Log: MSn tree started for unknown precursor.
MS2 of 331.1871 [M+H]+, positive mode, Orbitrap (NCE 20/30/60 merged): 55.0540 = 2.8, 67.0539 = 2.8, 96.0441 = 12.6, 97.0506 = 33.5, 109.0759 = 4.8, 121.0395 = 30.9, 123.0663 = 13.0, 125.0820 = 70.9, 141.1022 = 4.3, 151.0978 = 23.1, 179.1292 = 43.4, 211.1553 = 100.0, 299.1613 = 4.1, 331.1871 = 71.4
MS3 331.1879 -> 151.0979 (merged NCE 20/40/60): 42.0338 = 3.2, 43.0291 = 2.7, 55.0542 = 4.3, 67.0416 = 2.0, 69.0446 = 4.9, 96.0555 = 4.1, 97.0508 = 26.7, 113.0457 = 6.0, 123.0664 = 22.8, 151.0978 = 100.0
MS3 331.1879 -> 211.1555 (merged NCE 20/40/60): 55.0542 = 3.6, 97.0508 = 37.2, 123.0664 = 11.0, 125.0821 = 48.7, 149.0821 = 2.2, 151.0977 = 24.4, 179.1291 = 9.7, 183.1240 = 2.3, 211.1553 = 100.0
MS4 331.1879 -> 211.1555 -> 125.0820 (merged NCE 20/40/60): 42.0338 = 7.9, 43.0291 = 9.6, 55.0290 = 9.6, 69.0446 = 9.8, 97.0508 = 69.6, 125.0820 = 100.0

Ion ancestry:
C16H23N6O2+ -(C9H12N2O2)-> C7H11N4+
C16H23N6O2+ -(C6H4N2O)-> C10H19N4O+ -(C5H10O)-> C5H9N4+
What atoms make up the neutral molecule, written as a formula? C16H22N6O2
SMILES: CCn1c(C(=O)Nc2ccccn2)nnc1N1CCC(OC)CC1
